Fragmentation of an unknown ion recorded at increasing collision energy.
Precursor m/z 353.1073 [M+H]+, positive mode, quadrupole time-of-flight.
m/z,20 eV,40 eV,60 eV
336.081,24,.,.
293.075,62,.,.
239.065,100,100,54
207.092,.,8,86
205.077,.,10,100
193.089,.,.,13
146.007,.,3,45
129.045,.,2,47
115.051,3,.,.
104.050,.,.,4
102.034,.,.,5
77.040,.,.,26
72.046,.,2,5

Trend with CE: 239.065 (C14H11N2S+) dominant early, 205.077 (C14H9N2+) dominant late.
What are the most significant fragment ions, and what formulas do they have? 336.081 C18H14N3O2S+, 293.075 C17H13N2OS+, 239.065 C14H11N2S+, 207.092 C14H11N2+, 205.077 C14H9N2+, 146.007 C8H4NS+, 129.045 C8H5N2+, 77.040 C6H5+
Elemental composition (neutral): C18H16N4O2S
Elucidated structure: NC(=O)NC(=O)CCSc1nnc(-c2ccccc2)c2ccccc12
